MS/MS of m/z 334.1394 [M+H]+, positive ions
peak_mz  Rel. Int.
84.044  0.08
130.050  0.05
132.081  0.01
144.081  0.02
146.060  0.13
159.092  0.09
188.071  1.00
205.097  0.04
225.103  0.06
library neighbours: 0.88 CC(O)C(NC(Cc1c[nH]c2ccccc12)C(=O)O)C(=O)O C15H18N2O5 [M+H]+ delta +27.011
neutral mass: 333.1325
candidate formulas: C16H19N3O5 (-1.0 ppm), C9H25ClN5O4P (-3.4 ppm), C17H23N3S2 (-3.7 ppm), C10H25Cl2N5O3 (-4.0 ppm), C9H24FN5O3S2 (+5.0 ppm); 24 CHNOPSFCl formulas within 5 ppm
formula: C16H19N3O5
class: Amino acids, peptides, and analogues
groups: carboxylic acid; amide; primary amine; benzene ring; indole
name: Bestim
smiles: NC(CCC(=O)NC(Cc1c[nH]c2ccccc12)C(=O)O)C(=O)O
instrument: Orbitrap ID-X
collision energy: 30% (normalized)
